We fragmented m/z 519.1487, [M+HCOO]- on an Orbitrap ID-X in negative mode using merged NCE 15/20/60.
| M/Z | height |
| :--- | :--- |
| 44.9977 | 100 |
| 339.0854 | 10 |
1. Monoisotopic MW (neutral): 474.1512
2. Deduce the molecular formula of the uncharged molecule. C25H27FO6S
3. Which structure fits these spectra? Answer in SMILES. COC1(c2ccc(C)c(Cc3ccc(-c4ccccc4F)s3)c2)OC(CO)C(O)C(O)C1O
